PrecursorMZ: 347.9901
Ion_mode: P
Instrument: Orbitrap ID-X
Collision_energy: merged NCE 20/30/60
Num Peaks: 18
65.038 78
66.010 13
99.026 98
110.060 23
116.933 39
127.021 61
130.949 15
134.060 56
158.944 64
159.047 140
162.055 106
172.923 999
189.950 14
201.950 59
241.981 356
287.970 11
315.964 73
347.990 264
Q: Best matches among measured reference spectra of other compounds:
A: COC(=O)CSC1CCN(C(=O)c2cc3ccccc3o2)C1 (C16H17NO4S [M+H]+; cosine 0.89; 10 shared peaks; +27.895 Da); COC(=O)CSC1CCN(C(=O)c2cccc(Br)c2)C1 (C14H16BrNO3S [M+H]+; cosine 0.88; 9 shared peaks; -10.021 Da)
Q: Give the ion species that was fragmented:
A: [M+H]+
Q: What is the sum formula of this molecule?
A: C12H14BrNO4S
Q: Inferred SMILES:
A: c1cc(C(=O)N2CCC(SCC(=O)OC)C2)oc1Br
